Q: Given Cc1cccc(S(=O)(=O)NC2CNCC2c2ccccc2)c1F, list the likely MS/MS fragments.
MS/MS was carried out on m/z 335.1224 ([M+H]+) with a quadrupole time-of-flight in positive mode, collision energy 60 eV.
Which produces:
mass/charge intensity assignment
146.0973 4
144.0813 6 C10H10N+
130.0678 15
129.0702 47 C10H9+
128.0629 100
127.0550 38
120.0815 2
118.0680 5
117.0709 15
117.0581 6
115.0553 20
109.0460 6 C7H6F+
105.0707 3
104.0506 3
103.0552 12
91.0552 23
77.0397 7
